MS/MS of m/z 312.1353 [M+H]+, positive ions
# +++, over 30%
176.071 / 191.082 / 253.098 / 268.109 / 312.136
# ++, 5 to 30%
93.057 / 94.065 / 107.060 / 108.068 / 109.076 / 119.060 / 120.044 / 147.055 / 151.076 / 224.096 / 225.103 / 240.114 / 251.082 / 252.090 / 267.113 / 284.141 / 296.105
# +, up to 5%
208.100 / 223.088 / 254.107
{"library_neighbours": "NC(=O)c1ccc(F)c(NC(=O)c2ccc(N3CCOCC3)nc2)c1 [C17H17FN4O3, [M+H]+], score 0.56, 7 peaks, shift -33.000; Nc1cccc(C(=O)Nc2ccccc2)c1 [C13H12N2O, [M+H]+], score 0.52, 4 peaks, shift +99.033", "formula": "C17H17N3O3", "fragments": "296.105 C16H14N3O3+, 268.109 C15H14N3O2+, 253.098 C15H13N2O2+, 191.082 C10H11N2O2+, 176.071 C10H10NO2+", "class": "Benzodiazepines", "smiles": "COc1cc2c(cc1OC)C(c1ccc(N)cc1)=NNC(=O)C2", "name": "CFM-2", "instrument": "Orbitrap ID-X", "collision_energy": "NCE 45%"}
